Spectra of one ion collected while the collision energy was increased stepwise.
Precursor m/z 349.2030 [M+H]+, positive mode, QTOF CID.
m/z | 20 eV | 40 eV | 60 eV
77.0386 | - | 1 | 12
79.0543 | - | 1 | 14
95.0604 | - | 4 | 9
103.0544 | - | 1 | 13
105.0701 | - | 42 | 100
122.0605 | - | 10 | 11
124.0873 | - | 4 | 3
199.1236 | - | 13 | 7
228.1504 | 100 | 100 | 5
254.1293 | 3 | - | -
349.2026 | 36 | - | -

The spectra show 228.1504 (C14H18N3+) as the strongest signal at low energy, with 105.0701 (C8H9+) taking its place at high energy.
Note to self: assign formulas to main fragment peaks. 228.1504 C14H18N3+, 199.1236 C13H15N2+, 122.0605 C7H8NO+, 105.0701 C8H9+, 103.0544 C8H7+, 79.0543 C6H7+, 77.0386 C6H5+. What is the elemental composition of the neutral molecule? C21H24N4O. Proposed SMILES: Cc1cc(C)c(C(=O)N2CCc3c(ncn3CCc3ccccc3)C2)[nH]1.
